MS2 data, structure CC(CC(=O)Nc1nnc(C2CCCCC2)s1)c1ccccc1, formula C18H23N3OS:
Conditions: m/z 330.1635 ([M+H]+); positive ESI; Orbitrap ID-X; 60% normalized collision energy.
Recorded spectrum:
Dominant (30-100%): 105.0695 [C8H9+] 184.0902 [C8H14N3S+]. Intermediate (5-30%): 75.0008 142.0683 181.0647. Minor (0-5%): 70.0648 [C4H8N+] 102.0117 [C2H4N3S+] 161.0709.
